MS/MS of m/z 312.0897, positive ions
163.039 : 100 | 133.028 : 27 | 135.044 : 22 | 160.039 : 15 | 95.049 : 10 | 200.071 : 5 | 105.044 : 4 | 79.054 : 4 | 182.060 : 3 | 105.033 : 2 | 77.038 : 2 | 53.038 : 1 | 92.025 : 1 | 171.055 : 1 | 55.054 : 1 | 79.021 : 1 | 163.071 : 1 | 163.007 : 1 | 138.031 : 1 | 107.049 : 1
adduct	[M+H]+
candidate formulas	C9H15ClF5N3O (+0.1 ppm), C14H17NO5S (-1.0 ppm), C9H16Cl2FN7 (-1.3 ppm), C11H19Cl2F4N (-2.1 ppm); 25 CHNOPSFCl formulas within 5 ppm
formula	C14H17NO5S
diagnostic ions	105.033 = benzoyl
smiles	COC(=O)c1ccccc1C(=O)N1CCC(S(C)(=O)=O)C1
instrument	Orbitrap ID-X
collision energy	NCE 60
